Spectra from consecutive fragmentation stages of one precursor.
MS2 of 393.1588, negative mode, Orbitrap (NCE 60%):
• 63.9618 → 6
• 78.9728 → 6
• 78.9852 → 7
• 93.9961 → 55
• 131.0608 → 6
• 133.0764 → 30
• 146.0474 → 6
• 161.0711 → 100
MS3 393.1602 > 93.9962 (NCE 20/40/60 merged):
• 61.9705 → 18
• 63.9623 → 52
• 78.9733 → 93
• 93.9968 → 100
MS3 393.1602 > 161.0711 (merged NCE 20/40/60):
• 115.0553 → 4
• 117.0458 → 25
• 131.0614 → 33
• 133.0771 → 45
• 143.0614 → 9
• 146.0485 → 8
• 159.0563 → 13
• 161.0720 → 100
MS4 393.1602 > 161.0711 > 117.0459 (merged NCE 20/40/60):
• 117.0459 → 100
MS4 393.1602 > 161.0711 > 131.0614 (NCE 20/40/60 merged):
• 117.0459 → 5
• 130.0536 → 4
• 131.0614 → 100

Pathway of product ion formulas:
C18H25N4O4S- -(C17H21N3O2)-> CH4NO2S-
C18H25N4O4S- -(C9H16N2O3S)-> C9H9N2O- -(C2H4O)-> C7H5N2-
C18H25N4O4S- -(C9H16N2O3S)-> C9H9N2O- -(CH2O)-> C8H7N2-
{"adduct": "[M-H]-", "formula": "C18H26N4O4S", "smiles": "Cc1nn(CCNC(=O)C2CCN(S(C)(=O)=O)CC2)c(C)c1-c1ccco1"}
